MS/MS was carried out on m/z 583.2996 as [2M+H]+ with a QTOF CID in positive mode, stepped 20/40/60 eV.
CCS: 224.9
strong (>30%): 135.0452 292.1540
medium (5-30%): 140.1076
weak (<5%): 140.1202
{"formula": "C16H21NO4", "fragments": "292.1540 C16H22NO4+, 140.1076 C8H14NO+, 135.0452 C8H7O2+", "smiles": "COc1ccccc1C(=O)N1CCCCC1CCC(=O)O"}
